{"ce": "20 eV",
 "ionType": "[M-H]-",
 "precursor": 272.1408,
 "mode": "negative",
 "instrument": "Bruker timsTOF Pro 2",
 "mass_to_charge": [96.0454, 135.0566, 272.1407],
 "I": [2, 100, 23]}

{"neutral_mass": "273.1477", "candidate_formulas": "C15H19N3O2 (+1.3 ppm), C14H24ClNO2 (-5.4 ppm), C8H16FN9O (+6.9 ppm); 12 CHNOPSFCl formulas within 10 ppm", "formula": "C15H19N3O2", "fragments": "135.0566 C7H7N2O-", "rdbe": "8", "smiles": "CCC(NC(=O)c1cncc(C)c1)c1c(C)noc1C"}
